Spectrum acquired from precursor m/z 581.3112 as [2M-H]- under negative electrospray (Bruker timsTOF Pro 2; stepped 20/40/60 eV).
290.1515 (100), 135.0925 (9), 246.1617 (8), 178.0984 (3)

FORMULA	C15H21N3O3
FRAGMENTS	290.1515 C15H20N3O3-, 246.1617 C14H20N3O-, 135.0925 C8H11N2-
GROUPS	carboxylic acid, amide, pyrrolidine, pyrazole
NAME	1-(1-cyclopentyl-1H-pyrazole-3-carbonyl)-3-methylpyrrolidine-3-carboxylic acid
SMILES	CC1(C(=O)O)CCN(C(=O)c2ccn(C3CCCC3)n2)C1
